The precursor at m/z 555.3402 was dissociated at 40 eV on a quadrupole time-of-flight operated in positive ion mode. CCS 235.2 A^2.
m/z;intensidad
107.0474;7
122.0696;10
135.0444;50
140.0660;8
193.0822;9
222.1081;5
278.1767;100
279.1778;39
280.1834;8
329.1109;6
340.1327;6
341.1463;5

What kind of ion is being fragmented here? [2M+H]+. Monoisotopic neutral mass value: 277.1678. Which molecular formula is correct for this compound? C16H23NO3. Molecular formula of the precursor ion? C32H47N2O6+. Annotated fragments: 278.1767 C16H24NO3+, 135.0444 C8H7O2+, 107.0474 C7H7O+. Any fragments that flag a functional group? 135.0444 = methylenedioxybenzyl or methoxybenzoyl. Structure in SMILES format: C1COC(C(C)C)CN(C(=O)c2cccc(OC)c2)C1.
